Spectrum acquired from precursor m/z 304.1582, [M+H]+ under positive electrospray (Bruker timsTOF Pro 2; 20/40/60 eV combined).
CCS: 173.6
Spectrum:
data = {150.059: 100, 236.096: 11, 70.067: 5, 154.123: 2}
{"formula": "C14H25NO4S", "smiles": "CCC(OC1CCCC1)C(=O)N(C)C1CCS(=O)(=O)C1"}
